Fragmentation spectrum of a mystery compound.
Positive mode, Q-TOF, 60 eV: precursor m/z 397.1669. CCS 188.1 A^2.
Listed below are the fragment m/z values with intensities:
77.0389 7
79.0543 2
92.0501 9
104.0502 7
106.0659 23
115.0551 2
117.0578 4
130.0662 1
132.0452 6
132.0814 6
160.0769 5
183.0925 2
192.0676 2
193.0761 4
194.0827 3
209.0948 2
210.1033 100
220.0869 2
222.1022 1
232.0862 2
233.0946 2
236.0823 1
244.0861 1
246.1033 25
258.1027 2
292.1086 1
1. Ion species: [M+H]+
2. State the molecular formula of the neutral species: C24H20N4O2
3. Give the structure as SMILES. O=C(Nc1ccccc1-c1nc2ccccc2[nH]1)C1CC(=O)N(c2ccccc2)C1
